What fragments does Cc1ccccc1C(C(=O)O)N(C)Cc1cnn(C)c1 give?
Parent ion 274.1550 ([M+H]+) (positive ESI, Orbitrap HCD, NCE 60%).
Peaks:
42.0337:6 54.0336:7 68.0491:2 95.0600:100
